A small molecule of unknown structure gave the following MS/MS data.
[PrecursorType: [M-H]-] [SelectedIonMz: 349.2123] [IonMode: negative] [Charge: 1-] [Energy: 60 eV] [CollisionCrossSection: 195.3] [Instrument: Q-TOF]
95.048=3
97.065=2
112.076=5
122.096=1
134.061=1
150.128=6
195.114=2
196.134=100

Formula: C19H30N2O4. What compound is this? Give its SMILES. O=C(O)C1CC(C2CCCCC2)CN1C(=O)CN1CCCCCC1=O.
